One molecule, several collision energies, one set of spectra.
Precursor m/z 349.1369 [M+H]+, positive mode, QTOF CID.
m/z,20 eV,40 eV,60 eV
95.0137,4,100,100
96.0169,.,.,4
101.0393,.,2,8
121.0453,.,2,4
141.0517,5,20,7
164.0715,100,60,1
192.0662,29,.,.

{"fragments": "192.0662 C10H10NO3+, 141.0517 C8H7F2+", "formula": "C18H18F2N2O3", "smiles": "CC(NC(=O)C1CCCN1C(=O)c1ccco1)c1ccc(F)c(F)c1"}
